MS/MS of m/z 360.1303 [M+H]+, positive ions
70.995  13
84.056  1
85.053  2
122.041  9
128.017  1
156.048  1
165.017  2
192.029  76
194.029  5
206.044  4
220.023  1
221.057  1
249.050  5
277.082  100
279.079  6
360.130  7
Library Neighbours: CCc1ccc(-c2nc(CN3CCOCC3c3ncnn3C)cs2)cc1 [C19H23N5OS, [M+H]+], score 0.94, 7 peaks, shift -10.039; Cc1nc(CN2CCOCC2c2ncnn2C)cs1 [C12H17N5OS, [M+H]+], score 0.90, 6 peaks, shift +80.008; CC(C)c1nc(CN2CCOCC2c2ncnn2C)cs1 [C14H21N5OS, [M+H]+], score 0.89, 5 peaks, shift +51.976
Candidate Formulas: C17H18FN5OS (+3.9 ppm), C15H22ClN3O5 (-4.9 ppm), C15H28Cl2FNOS (-6.3 ppm), C21H23Cl2N (+6.3 ppm), C16H26ClN3S2 (-7.4 ppm); 81 CHNOPSFCl formulas within 10 ppm
Formula: C17H18FN5OS
Smiles: Cn1ncnc1C1COCCN1Cc1csc(-c2ccccc2F)n1
Name: 4-{[2-(2-fluorophenyl)-1,3-thiazol-4-yl]methyl}-3-(1-methyl-1H-1,2,4-triazol-5-yl)morpholine
Instrument: Bruker timsTOF Pro 2
Collision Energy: 20/40/60 eV combined
Ccs: 177.1
